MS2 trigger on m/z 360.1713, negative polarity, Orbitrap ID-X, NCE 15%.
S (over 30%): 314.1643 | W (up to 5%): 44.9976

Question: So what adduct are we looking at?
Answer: [M+HCOO]-
Question: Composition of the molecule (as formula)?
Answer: C13H25N5O2S
Question: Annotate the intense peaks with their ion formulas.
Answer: 314.1643 C13H24N5O2S-
Question: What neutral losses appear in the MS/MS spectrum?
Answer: CH2O2 (formic acid from the adduct) to 314.1643
Question: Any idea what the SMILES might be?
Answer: CCCCS(=O)(=O)NCCNc1cc(NCC)nc(C)n1
